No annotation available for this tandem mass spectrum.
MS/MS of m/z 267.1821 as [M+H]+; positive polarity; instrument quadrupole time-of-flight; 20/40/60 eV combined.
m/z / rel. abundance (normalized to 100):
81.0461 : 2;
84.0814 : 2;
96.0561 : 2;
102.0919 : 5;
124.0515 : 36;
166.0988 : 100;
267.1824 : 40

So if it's [M+H]+, the molecule itself is 267.1821 - 1.0073 = 266.1748 Da.
Only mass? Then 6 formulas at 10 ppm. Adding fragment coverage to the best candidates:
C13H22N4O2 +2.1 ppm, 100%
C10H23FN4O3 -2.2 ppm, 99%
C11H27N2O3P -4.2 ppm, 100%
C8H23ClN8 +5.3 ppm, 97%
On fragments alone C13H22N4O2 and C11H27N2O3P are a draw. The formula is C13H22N4O2 (+2.1 ppm, RDBE 5).
Proposed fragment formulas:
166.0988 C8H12N3O+, loss of C5H11NO
124.0515 C5H6N3O+, loss of C8H17NO
102.0919 C5H12NO+, loss of C8H11N3O
Likely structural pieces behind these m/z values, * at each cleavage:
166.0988 *C(=O)Nc1cn(C)nc1C(C)C
124.0515 *C(=O)Nc1cn(C)nc1*
102.0919 *NC1(CO)CCC1
Structure: n1c(C(C)C)c(NC(=O)NC2(CO)CCC2)cn1C (C13H22N4O2).
